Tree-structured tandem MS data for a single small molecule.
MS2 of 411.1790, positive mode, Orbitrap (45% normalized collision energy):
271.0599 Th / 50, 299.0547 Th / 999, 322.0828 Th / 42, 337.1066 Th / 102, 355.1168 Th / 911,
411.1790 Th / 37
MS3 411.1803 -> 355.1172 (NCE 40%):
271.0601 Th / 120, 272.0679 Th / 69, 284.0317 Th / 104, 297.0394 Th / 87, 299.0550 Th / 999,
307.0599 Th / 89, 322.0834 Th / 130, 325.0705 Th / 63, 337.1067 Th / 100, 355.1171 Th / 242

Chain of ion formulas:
C24H27O6+ -(C4H8)-> C20H19O6+
Q: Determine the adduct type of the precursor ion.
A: [M+H]+
Q: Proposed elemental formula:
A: C24H26O6
Q: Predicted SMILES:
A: COc1c(O)cc2oc3cc4c(c(O)c3c(=O)c2c1CC=C(C)C)CCC(C)(C)O4
Q: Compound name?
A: 3-isomangostin
